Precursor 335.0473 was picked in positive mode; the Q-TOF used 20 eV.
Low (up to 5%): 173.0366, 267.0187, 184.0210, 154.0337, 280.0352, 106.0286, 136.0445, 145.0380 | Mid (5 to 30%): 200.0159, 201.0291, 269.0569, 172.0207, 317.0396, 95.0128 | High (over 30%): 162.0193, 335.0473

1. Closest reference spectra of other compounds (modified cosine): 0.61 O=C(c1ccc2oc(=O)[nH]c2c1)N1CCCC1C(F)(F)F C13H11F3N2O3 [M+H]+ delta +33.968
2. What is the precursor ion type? [M+H]+
3. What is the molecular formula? C15H8F2N2O5
4. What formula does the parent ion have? C15H9F2N2O5+
5. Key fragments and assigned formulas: 317.0396 C15H7F2N2O4+; 269.0569 C14H9N2O4+; 201.0291 C10H5N2O3+; 200.0159 C8H4F2NO3+; 172.0207 C7H4F2NO2+
6. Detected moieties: amide, benzene ring, furan
7. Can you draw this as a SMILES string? O=C(Nc1ccc2c(c1)OC(F)(F)O2)c1cc(-c2ccco2)on1
